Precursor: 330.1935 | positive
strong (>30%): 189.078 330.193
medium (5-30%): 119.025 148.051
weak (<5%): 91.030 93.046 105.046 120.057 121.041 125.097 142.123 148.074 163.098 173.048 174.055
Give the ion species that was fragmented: [M+H]+. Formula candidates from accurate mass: C9H25ClFN9O (+2.3 ppm), C17H23N5O2 (+3.2 ppm), C11H25F2N5O4 (-3.8 ppm), C14H29F2NO3S (+7.9 ppm), C22H23N3 (-9.0 ppm); 25 CHNOPSFCl formulas within 10 ppm. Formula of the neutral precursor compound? C17H23N5O2. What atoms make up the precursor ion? C17H24N5O2+. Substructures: urea; pyridine; pyrazole. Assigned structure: Cc1nn(C)c2ncc(NC(=O)NC3C4CCOC4C3(C)C)cc12. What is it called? 1-{1,3-dimethyl-1H-pyrazolo[3,4-b]pyridin-5-yl}-3-{7,7-dimethyl-2-oxabicyclo[3.2.0]heptan-6-yl}urea. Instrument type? Bruker timsTOF Pro 2. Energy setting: 20/40/60 eV combined. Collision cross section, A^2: 189.8.
